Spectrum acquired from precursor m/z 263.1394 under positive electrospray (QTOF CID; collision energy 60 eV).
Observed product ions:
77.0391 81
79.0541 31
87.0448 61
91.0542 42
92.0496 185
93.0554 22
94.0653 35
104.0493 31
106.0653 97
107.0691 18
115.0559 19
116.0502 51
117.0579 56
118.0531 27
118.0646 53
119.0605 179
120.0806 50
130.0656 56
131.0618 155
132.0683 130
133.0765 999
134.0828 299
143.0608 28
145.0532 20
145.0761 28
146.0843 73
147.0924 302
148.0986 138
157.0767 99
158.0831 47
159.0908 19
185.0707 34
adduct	[M+H]+
formula	C14H18N2O3
groups	amide; aniline nitrogen; benzene ring
smiles	CN1CCN(C(=O)C2COCCO2)c2ccccc21
name	1-(1,4-dioxane-2-carbonyl)-4-methyl-1,2,3,4-tetrahydroquinoxaline
